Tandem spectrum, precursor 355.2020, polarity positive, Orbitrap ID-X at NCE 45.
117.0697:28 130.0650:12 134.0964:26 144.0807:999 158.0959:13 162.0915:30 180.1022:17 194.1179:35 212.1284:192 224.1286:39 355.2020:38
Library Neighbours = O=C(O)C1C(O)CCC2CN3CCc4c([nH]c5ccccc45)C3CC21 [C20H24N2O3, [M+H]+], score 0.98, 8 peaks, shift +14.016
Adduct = [M+H]+
Candidate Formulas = C12H28FN6O3P (+0.8 ppm), C21H26N2O3 (+1.1 ppm), C14H32ClN4O2P (-1.2 ppm); 21 CHNOPSFCl formulas within 5 ppm
Formula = C21H26N2O3
Fragments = 224.1286 C12H18NO3+, 212.1284 C11H18NO3+, 144.0807 C10H10N+
Class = Alkaloids and derivatives > Yohimbine alkaloids
Np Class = Alkaloids / Tryptophan alkaloids
Smiles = COC(=O)C1C(O)CCC2CN3CCc4c([nH]c5ccccc45)C3CC21
Name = .beta.-Yohimbine
Main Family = Apocynaceae
